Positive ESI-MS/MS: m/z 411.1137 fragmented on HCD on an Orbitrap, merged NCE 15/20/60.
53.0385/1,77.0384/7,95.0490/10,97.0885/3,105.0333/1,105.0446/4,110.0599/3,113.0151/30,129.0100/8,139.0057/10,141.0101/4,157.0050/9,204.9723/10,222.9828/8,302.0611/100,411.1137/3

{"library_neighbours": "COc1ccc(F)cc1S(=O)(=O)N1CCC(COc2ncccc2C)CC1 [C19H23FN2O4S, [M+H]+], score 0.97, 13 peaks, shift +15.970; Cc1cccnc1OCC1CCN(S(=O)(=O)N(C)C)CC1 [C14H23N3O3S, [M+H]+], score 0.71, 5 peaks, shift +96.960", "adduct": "[M+H]+", "neutral_mass": "410.1067", "formula": "C19H23ClN2O4S", "smiles": "COc1ccc(Cl)cc1S(=O)(=O)N1CCC(COc2ccncc2C)CC1", "name": "4-{[1-(5-chloro-2-methoxybenzenesulfonyl)piperidin-4-yl]methoxy}-3-methylpyridine"}
